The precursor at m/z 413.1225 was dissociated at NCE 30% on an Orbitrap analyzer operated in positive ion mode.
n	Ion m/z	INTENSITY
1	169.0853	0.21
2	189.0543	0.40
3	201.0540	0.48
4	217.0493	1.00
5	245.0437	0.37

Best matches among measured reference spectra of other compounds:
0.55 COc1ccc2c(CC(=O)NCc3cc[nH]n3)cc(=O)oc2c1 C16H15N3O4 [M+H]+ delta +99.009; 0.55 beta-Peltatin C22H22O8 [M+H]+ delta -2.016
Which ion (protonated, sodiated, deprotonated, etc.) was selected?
[M+H]+
Provide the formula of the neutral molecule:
C22H20O8
Exercise: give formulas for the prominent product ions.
245.0437 C13H9O5+; 217.0493 C12H9O4+; 201.0540 C12H9O3+; 189.0543 C11H9O3+; 169.0853 C9H13O3+
State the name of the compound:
Podophyllotoxone
What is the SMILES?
COc1cc(C2c3cc4c(cc3C(=O)C3COC(=O)C32)OCO4)cc(OC)c1OC
